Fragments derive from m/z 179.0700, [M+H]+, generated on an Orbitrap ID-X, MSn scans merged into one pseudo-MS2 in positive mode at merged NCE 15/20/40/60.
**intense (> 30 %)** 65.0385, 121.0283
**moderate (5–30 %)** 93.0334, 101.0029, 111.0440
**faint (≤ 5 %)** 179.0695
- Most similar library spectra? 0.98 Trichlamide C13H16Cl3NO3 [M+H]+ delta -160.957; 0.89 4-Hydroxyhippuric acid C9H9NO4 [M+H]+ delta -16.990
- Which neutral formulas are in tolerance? C8H12F2S (-0.3 ppm), C10H10O3 (-1.5 ppm), C5H11ClN4O (+3.3 ppm)
- Neutral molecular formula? C10H10O3
- Note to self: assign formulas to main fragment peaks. 121.0283 C7H5O2+; 111.0440 C6H7O2+; 93.0334 C6H5O+; 65.0385 C5H5+
- Contained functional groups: carboxylic acid, benzene ring
- Putative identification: 2-CYCLOPROPOXYBENZOIC ACID
- Structure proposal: O=C(O)c1ccccc1OC1CC1
